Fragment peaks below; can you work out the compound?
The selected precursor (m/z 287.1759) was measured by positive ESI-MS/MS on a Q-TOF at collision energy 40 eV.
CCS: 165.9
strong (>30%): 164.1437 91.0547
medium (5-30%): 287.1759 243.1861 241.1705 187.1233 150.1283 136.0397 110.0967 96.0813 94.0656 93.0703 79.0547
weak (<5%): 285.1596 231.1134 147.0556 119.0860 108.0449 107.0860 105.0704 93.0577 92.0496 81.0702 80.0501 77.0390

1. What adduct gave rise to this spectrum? [M+H]+
2. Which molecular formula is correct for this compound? C17H22N2O2
3. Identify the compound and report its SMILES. O=C(O)c1cccnc1CN1CCCC2(CC=CCC2)C1
4. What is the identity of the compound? 2-({2-azaspiro[5.5]undec-8-en-2-yl}methyl)pyridine-3-carboxylic acid
